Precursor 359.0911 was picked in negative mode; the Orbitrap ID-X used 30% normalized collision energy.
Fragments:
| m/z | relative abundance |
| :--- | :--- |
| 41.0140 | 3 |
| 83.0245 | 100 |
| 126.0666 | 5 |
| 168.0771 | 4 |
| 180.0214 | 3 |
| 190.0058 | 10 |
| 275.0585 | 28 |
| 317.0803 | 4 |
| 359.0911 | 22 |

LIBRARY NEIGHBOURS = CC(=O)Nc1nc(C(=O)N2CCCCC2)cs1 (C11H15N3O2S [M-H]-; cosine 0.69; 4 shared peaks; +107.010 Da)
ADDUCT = [M-H]-
FORMULA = C17H17ClN4O3
SMILES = Cc1nc(C2CN(C(=O)Cc3c[nH]c4ccc(Cl)cc34)CCO2)no1
